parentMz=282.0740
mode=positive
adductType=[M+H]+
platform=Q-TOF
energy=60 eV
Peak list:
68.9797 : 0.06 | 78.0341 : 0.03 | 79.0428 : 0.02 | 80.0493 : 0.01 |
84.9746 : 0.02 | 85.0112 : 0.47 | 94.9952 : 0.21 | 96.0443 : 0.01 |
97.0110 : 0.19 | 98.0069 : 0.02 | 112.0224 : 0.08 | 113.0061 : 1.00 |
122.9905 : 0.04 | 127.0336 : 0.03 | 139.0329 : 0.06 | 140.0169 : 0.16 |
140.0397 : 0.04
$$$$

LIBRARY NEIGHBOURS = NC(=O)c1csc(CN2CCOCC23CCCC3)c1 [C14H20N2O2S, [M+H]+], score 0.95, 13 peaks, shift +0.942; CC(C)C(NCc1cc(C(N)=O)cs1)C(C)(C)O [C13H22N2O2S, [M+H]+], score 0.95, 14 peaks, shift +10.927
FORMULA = C12H15N3OS2
PRECURSOR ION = C12H16N3OS2+
FRAGMENTS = 140.0169 C6H6NOS+, 113.0061 C5H5OS+, 97.0110 C5H5S+, 94.9952 C5H3S+, 85.0112 C4H5S+
GROUPS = amide; thiophene; thiazole
SMILES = CC(C)c1cnc(NCc2cc(C(N)=O)cs2)s1
